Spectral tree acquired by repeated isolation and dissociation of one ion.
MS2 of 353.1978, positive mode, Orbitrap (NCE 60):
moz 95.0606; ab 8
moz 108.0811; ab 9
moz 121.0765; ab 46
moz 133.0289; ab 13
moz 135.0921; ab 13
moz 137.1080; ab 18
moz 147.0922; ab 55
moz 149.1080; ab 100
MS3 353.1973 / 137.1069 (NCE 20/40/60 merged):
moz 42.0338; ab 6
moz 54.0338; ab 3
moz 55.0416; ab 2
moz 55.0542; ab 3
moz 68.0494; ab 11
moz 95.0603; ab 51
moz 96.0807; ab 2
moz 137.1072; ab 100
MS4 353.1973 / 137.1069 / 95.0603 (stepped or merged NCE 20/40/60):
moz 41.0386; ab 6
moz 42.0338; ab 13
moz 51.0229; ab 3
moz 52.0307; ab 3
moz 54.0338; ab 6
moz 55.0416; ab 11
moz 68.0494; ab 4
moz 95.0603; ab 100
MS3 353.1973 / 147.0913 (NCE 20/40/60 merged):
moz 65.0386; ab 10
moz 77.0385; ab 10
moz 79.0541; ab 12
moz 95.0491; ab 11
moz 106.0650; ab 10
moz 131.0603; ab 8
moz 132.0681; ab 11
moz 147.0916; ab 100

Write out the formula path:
C20H25N4O2+, minus C12H12N2O2 gives C8H13N2+, minus C3H6 gives C5H7N2+
C20H25N4O2+, minus C11H14N2O2 gives C9H11N2+
Adduct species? [M+H]+. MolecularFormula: C20H24N4O2. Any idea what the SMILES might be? Cn1nc2c(c1CNC(=O)c1cccc(C(=O)NC3CC3)c1)CCCC2.
